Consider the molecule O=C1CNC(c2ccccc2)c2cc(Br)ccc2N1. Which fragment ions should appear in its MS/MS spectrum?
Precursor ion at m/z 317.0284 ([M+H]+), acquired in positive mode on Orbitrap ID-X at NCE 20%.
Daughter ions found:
30-100%: 91.0538 [C7H7+],260.0067 [C13H11BrN+],317.0274 [C15H14BrN2O+]. 5-30%: 209.9547 [C8H5BrNO+]. 0-5%: 108.0802 [C7H10N+],300.0016 [C15H11BrNO+].
